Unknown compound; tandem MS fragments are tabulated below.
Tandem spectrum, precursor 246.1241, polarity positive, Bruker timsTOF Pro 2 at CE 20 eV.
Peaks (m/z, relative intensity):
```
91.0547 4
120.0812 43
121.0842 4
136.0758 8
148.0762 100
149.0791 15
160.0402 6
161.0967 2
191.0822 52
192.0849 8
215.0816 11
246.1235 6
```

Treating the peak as [M+H]+ leaves a neutral of 246.1241 - 1.0073 = 245.1168 Da.
Mass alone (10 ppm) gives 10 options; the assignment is C13H15N3O2, error +1.6 ppm, RDBE 8.
With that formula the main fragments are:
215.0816 C12H11N2O2+, loss of methylamine (CH5N)
191.0822 C10H11N2O2+, loss of C3H5N
160.0402 C9H6NO2+, loss of C4H10N2
148.0762 C9H10NO+, loss of C4H6N2O
136.0758 C8H10NO+, loss of C5H6N2O
120.0812 C8H10N+, loss of C5H6N2O2
91.0547 C7H7+, loss of C6H9N3O2; benzyl/tropylium
Likely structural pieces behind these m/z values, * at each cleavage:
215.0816 *C(=O)c1ccc(CNC(=O)NCC#C)cc1
191.0822 *C(=O)NCc1ccc(C(=O)NC)cc1
160.0402 *C(=O)NCc1ccc(C(*)=O)cc1
148.0762 *Cc1ccc(C(=O)NC)cc1
The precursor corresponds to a C13H15N3O2 species with structure C#CCNC(=O)NCc1ccc(C(=O)NC)cc1.
